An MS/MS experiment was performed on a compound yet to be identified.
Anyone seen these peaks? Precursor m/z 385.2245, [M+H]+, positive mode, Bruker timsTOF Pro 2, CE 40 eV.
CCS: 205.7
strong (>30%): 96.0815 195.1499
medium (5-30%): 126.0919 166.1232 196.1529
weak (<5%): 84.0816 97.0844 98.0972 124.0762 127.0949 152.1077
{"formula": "C21H28N4O3", "smiles": "c1(CN2CCC(C(=O)N3CCCC3)CC2)nc(-c2ccc(C)c(OC)c2)no1"}
